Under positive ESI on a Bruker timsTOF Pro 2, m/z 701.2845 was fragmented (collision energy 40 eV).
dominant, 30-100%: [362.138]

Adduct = [2M+Na]+
Neutral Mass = 339.1471
Formula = C20H21NO4
Precursor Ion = C40H42N2NaO8+
